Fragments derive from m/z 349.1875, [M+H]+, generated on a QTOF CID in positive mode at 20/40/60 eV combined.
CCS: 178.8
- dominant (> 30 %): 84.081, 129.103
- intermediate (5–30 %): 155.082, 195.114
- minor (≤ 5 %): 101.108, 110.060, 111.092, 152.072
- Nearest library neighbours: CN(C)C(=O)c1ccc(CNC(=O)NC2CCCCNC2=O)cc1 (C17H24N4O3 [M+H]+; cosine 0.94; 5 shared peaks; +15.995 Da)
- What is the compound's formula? C17H24N4O4
- What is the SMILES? CC(=O)Nc1cccc(OCCNC(=O)NC2CCCCNC2=O)c1
